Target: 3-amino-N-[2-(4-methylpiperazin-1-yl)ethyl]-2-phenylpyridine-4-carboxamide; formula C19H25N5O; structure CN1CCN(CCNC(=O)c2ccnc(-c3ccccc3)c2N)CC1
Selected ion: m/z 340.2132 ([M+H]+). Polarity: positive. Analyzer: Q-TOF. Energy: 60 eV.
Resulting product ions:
#1 115.0553;0.17
#2 118.0411;0.10 <C6H4N3+>
#3 142.0662;0.21
#4 154.0659;0.07 <C11H8N+>
#5 168.0694;0.23 <C11H8N2+>
#6 169.0771;0.63 <C11H9N2+>
#7 196.0879;1.00 <C12H10N3+>
#8 197.0820;0.21
CCS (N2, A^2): 189.9
